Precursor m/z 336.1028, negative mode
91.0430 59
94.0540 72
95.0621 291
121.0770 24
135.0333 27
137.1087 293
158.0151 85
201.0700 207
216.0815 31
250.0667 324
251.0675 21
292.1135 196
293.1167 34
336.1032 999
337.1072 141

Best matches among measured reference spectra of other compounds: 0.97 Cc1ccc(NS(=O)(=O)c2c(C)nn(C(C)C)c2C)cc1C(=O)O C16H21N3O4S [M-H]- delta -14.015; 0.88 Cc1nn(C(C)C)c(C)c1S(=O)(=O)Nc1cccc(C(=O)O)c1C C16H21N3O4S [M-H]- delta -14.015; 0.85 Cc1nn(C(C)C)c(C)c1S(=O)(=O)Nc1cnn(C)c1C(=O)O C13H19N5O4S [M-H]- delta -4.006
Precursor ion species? [M-H]-
Exact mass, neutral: 337.1096
Best-fit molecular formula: C15H19N3O4S
RDBE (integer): 8
In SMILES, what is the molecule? Cc1nn(C(C)C)c(C)c1S(=O)(=O)Nc1cccc(C(=O)O)c1
MS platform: Bruker timsTOF Pro 2
Collision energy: 20/40/60 eV combined
Collision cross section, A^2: 177.8
